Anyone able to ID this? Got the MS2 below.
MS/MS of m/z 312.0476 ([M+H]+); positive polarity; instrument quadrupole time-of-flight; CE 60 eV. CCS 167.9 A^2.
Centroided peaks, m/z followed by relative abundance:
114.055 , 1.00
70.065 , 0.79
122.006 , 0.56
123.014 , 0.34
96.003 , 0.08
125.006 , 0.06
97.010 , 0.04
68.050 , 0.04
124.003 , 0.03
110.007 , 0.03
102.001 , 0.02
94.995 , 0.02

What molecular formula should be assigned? C12H13N3O3S2
Proposed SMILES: O1CCN(CCSc2nnc(-c3sccc3C)o2)C1=O
Title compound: 3-(2-{[5-(3-methylthiophen-2-yl)-1,3,4-oxadiazol-2-yl]sulfanyl}ethyl)-1,3-oxazolidin-2-one
